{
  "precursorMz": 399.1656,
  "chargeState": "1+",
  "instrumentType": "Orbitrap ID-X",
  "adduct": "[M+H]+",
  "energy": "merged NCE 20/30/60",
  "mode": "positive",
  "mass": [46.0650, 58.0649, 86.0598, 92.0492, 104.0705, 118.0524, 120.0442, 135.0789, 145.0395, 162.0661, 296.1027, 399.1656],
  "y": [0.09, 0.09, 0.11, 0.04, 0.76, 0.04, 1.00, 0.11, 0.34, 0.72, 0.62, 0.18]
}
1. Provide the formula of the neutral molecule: C20H22N4O5
2. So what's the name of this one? Camostat Mesilate
3. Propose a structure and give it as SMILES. CN(C)C(=O)COC(=O)Cc1ccc(OC(=O)c2ccc(N=C(N)N)cc2)cc1
